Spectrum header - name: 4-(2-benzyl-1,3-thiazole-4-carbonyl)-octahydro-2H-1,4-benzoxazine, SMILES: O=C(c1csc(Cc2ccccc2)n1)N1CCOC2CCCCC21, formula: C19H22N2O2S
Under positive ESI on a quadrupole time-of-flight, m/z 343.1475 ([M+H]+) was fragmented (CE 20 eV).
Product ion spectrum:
above 30% of base peak:
245.075 [C13H13N2OS+]	343.147 [C19H23N2O2S+]
5-30%:
202.033 [C11H8NOS+]	247.071	263.085 [C13H15N2O2S+]
below 5%:
124.113 [C8H14N+]	220.043 [C11H10NO2S+]
CCS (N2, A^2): 180.9
